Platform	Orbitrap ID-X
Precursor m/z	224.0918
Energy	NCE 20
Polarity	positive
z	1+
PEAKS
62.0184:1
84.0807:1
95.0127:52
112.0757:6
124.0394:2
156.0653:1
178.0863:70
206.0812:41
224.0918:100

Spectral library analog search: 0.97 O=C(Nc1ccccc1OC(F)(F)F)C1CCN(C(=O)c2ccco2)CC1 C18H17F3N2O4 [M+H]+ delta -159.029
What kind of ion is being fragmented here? [M+H]+
Calc. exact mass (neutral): 223.0845
Formula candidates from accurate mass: C11H13NO4 (+0.3 ppm), C9H15F2NOS (+1.3 ppm), C6H14ClN5O2 (+4.1 ppm); 4 CHNOPSFCl formulas within 5 ppm
What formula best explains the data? C11H13NO4
Note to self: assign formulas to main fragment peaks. 206.0812 C11H12NO3+, 178.0863 C10H12NO2+, 112.0757 C6H10NO+, 95.0127 C5H3O2+
Annotated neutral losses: H2O (water) to 206.0812; CH2O2 (formic acid (or H2O + CO)) to 178.0863
Structure, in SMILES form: O=C(O)C1CCN(C(=O)c2ccco2)CC1
